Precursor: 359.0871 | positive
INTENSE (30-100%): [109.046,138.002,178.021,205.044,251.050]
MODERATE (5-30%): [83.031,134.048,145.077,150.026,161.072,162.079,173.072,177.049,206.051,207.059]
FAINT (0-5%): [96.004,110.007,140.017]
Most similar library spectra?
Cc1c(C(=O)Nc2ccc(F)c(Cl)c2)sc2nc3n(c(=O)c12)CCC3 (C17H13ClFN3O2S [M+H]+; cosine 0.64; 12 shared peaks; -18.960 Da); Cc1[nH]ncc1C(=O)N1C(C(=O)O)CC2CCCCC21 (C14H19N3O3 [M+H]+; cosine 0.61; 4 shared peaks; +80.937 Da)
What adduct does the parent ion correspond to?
[M+H]+
Formula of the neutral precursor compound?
C18H15FN2O3S
Report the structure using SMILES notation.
Cc1c(C(=O)OCc2ccccc2F)sc2nc3n(c(=O)c12)CCC3
Which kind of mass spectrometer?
Bruker timsTOF Pro 2
Collision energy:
60 eV
Collision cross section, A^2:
187.7
